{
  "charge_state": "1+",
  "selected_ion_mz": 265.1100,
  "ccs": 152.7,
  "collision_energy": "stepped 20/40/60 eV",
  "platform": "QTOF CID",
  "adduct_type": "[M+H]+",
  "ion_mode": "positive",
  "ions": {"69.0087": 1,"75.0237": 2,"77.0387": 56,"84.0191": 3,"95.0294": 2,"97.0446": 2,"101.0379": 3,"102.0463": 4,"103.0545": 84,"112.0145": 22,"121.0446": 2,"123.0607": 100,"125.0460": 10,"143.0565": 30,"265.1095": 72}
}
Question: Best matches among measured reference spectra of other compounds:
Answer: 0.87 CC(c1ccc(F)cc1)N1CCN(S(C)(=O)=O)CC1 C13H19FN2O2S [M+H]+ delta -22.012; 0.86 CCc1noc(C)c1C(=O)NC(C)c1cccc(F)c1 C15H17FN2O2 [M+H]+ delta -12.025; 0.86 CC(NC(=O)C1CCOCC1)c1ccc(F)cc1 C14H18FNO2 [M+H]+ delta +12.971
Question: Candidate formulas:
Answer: C12H13FN4O2 (+1.8 ppm), C15H12N4O (+6.1 ppm), C7H16N6O3S (+8.6 ppm); 20 CHNOPSFCl formulas within 10 ppm
Question: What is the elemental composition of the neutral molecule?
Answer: C12H13FN4O2
Question: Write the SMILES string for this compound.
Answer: CN(CCc1ccccc1F)C(=O)c1nc(=O)[nH][nH]1
